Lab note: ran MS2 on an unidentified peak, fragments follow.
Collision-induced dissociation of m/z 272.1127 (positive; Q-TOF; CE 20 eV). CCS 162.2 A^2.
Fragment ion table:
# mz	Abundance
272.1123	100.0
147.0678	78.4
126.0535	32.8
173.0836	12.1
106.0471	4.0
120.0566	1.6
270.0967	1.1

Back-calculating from [M+H]+, 272.1127 - 1.0073 yields a neutral mass of 271.1054 Da.
Mass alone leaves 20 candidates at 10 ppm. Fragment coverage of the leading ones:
C8H14ClN9 -2.4 ppm, 87%
C11H12F3N5 +3.5 ppm, 99%
C8H13N7O4 +9.3 ppm, 88%
Fragment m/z 173.0836 (C9H9N4+) is derivable from C11H12F3N5 only; C8H13N7O4 lacks the atoms for it.
Chosen: C11H12F3N5. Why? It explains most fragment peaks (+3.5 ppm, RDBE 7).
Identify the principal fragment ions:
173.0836 C9H9N4+, loss of C2H4F3N
147.0678 C7H7N4+, loss of C4H6F3N
126.0535 C4H7F3N+, loss of C7H6N4
106.0471 C4H6F2N+, loss of C7H7FN4
Product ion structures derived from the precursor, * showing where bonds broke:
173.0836 *CCN(CC*)c1cnc(C#N)cn1
Top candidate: 5-[4-(2,2,2-trifluoroethyl)piperazin-1-yl]pyrazine-2-carbonitrile, C11H12F3N5, SMILES N#Cc1cnc(N2CCN(CC(F)(F)F)CC2)cn1
